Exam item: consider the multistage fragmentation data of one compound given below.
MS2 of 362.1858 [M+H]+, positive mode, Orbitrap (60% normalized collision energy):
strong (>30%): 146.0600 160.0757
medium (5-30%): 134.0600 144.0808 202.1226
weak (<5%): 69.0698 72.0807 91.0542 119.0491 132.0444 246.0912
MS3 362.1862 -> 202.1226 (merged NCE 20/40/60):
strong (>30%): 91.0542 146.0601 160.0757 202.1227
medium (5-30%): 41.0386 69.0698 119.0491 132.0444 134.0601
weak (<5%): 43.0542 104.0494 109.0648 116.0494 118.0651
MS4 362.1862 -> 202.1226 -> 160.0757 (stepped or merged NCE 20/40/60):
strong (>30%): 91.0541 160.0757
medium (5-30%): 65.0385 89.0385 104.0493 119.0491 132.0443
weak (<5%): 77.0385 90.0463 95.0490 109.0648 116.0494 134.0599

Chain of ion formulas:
C22H24N3O2+ -(C9H8N2O)-> C13H16NO+ -(C3H6)-> C10H10NO+
Which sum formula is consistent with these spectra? C22H23N3O2
To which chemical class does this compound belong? Amino acids, peptides, and analogues
Putative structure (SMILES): CC(C)CC(C(=O)Nc1cccc2[nH]ccc12)N1Cc2ccccc2C1=O
